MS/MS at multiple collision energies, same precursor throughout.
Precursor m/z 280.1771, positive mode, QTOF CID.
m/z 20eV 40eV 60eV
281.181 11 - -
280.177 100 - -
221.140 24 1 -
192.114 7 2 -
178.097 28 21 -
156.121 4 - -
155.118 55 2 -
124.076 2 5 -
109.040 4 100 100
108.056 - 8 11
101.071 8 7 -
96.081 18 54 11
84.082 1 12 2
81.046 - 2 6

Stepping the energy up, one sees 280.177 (C13H22N5O2+) lose its lead to 109.040 (C5H5N2O+).
Precursor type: [M+H]+. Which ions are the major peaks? 221.140 C11H17N4O+, 178.097 C9H12N3O+, 155.118 C8H15N2O+, 109.040 C5H5N2O+, 108.056 C5H6N3+, 96.081 C6H10N+, 84.082 C5H10N+. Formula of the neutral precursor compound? C13H21N5O2. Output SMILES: CNC(=O)CN1CCC(NC(=O)c2cn(C)cn2)CC1.
